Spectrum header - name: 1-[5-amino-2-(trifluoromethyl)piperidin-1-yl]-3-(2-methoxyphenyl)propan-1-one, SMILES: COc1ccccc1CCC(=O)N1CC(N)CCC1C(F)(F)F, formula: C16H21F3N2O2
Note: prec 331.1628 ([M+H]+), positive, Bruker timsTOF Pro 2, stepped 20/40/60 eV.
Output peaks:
(91.0546 68%) (C7H7+)
(105.0704 9%) (C8H9+)
(121.0652 100%) (C8H9O+)
(135.0808 29%) (C9H11O+)
(152.0687 89%) (C6H9F3N+)
(163.0758 15%) (C10H11O2+)
(169.0953 75%) (C6H12F3N2+)
(331.1628 9%) (C16H22F3N2O2+)
